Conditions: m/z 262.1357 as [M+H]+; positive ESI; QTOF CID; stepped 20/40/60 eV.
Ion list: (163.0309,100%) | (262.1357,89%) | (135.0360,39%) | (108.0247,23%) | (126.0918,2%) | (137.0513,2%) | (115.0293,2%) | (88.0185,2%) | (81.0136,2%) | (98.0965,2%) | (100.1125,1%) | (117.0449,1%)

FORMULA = C14H16FN3O
SMILES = O=C(c1ccc2[nH]cnc2c1F)N1CCCCCC1
NAME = 5-(azepane-1-carbonyl)-4-fluoro-1H-1,3-benzodiazole
